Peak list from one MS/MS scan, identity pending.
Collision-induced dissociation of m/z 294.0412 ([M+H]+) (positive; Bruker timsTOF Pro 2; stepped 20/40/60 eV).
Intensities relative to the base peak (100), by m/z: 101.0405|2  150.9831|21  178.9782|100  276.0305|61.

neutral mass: 293.0333
precursor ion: C11H11F3NO3S+
fragments: 276.0305 C11H9F3NO2S+; 178.9782 C6H2F3OS+; 150.9831 C5H2F3S+
neutral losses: H2O (water) to 276.0305
formula: C11H10F3NO3S
groups: carboxylic acid, amide, thiophene, trifluoromethyl
smiles: C1CC1(CNC(=O)c1cscc1C(F)(F)F)C(=O)O
